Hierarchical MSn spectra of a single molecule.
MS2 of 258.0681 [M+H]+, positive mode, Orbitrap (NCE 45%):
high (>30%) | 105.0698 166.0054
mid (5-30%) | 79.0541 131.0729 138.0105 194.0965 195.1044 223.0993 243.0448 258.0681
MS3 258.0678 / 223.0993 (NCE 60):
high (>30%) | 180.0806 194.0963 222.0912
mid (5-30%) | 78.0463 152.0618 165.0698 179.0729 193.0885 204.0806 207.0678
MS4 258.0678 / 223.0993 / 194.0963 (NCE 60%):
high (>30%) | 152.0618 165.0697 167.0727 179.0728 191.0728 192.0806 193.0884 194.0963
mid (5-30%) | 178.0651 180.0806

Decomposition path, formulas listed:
C15H13ClNO+, minus Cl gives C15H13NO+, minus CHO gives C14H12N+
Q: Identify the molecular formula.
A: C15H12ClNO
Q: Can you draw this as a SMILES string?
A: Cc1ccc(C2=Nc3ccc(Cl)cc3OC2)cc1
